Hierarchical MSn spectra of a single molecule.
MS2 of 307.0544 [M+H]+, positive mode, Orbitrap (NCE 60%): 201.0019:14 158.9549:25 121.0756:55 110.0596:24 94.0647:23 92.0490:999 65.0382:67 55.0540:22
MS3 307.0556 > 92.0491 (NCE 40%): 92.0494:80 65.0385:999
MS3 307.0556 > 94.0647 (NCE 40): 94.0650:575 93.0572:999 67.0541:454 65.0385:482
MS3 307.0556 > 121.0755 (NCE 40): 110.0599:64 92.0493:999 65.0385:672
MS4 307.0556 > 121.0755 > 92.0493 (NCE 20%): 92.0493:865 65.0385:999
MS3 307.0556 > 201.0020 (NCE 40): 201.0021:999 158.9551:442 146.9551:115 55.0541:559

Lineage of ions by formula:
C13H16BrN4+ -(C7H10BrN3)-> C6H6N+
C13H16BrN4+ -(C7H8BrN3)-> C6H8N+
C13H16BrN4+ -(C6H7BrN2)-> C7H9N2+ -(CH3N)-> C6H6N+
C13H16BrN4+ -(C6H6N2)-> C7H10BrN2+
FORMULA	C13H15BrN4
SMILES	Brc1cnn(CC2CN(Cc3cccnc3)C2)c1
